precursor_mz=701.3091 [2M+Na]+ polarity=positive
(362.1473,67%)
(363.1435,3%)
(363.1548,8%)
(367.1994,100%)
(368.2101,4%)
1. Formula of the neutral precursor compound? C19H21N3O3
2. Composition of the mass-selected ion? C38H42N6NaO6+
3. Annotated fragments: 362.1473 C19H21N3NaO3+
4. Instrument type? Bruker timsTOF Pro 2
5. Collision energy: 40 eV
6. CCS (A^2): 260.7
